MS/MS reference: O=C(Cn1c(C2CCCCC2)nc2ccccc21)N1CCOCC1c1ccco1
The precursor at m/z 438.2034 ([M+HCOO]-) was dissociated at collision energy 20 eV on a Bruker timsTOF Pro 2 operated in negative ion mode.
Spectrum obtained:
m/z;Height;annotation
109.0271;0.03;
213.1385;0.06;C14H17N2-
257.1303;1.00;C15H17N2O2-
392.1989;0.87;C23H26N3O3-
CCS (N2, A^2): 206.3
